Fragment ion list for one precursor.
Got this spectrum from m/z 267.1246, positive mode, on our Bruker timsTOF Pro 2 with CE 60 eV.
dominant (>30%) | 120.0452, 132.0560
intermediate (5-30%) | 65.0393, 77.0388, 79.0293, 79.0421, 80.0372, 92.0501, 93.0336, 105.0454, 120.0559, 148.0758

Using [M+H]+, the arithmetic 267.1246 - 1.0073 gives 266.1173 Da for M.
A 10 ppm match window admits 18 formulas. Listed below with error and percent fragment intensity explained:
C15H14N4O +2.1 ppm, 100%
C12H15FN4O2 -2.2 ppm, 100%
C13H19N2O2P -4.1 ppm, 92%
C14H19ClN2O -4.8 ppm, 92%
C8H11FN10 +7.9 ppm, 84%
Tied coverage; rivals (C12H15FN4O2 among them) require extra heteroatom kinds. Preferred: C15H14N4O, +2.1 ppm, RDBE 11.
How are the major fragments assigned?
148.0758 C9H10NO+, loss of C6H5N3
132.0560 C7H6N3+, loss of C8H9NO
120.0559 C6H6N3+, loss of C9H9NO
120.0452 C7H6NO+, loss of C8H9N3
93.0336 C6H5O+, loss of C9H10N4
79.0421 C5H5N+, loss of C10H10N3O
77.0388 C6H5+, loss of C9H10N4O; phenyl
Record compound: 4-({imidazo[1,2-a]pyrazin-3-yl}methyl)-3,4-dihydro-2H-1,4-benzoxazine [C15H14N4O] c1ccc2c(c1)OCCN2Cc1cnc2cnccn12
